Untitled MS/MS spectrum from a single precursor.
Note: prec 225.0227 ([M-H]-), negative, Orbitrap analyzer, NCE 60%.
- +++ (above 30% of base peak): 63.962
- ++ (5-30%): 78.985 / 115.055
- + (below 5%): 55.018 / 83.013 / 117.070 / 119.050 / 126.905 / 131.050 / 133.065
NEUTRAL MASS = 226.0300
PRECURSOR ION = C10H9O4S-
FRAGMENTS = 115.055 C9H7-; 78.985 CH3O2S-; 63.962 O2S-
FORMULA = C10H10O4S
RDBE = 6
GROUPS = carboxylic acid; sulfone; benzene ring
SMILES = O=C(O)CC1CS(=O)(=O)c2ccccc21
